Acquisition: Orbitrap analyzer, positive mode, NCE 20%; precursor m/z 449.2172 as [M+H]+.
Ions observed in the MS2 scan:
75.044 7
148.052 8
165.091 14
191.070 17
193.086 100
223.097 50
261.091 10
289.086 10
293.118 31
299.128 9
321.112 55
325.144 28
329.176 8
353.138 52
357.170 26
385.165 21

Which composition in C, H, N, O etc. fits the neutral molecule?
C24H32O8
Tentative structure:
C=CCC12C=C(OC)C(=O)C(OC)(OC)C1C1C(C=CC)=CC2(OC)C(=O)C1(OC)OC
Library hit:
Isoasatone A
